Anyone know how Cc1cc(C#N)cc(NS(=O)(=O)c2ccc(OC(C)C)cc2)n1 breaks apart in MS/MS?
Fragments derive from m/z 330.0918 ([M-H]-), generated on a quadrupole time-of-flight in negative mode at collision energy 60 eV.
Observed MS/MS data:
222.0674 399
195.0566 999
182.0614 311
181.0406 179
155.0378 249
118.0294 318
107.0383 609
104.0385 311 C6H4N2-
CCS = 181.2
